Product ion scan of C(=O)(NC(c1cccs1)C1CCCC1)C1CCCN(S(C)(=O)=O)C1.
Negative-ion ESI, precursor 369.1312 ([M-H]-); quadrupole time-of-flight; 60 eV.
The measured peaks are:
(63.9628; 12) = O2S-, (78.9864; 6) = CH3O2S-, (82.9972; 100) = C4H3S-, (83.0510; 3) = C5H7O-, (93.9989; 9), (110.0613; 4) = C6H8NO-, (162.0583; 4) = C6H12NO2S-, (207.1486; 12) = C12H19N2O-
